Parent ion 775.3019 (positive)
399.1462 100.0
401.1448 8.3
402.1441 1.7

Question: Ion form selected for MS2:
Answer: [2M+Na]+
Question: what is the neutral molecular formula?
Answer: C18H24N4O3S
Question: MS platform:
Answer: Bruker timsTOF Pro 2
Question: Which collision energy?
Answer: 60 eV
Question: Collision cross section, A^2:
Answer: 259.8
